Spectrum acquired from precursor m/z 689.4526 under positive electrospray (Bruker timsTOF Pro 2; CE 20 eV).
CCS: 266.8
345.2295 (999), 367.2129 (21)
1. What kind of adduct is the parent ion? [2M+H]+
2. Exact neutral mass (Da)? 344.2212
3. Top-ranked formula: C19H28N4O2
4. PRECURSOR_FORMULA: C38H57N8O4+
5. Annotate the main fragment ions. 345.2295 C19H29N4O2+
